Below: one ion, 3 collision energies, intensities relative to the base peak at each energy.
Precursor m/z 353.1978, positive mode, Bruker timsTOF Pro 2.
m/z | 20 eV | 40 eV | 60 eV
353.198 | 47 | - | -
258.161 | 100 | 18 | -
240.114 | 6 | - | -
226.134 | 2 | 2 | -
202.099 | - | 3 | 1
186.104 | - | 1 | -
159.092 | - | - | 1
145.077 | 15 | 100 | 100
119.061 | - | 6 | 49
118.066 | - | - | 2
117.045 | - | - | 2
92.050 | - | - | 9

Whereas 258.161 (C15H20N3O+) is the most intense fragment under gentle conditions, 145.077 (C9H9N2+) prevails under harsh ones.
1. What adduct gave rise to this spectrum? [M+H]+
2. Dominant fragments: 258.161 C15H20N3O+, 145.077 C9H9N2+, 119.061 C7H7N2+
3. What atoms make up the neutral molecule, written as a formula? C20H24N4O2
4. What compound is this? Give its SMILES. COC1CC(COc2cccnc2)N(Cc2cn3cc(C)ccc3n2)C1
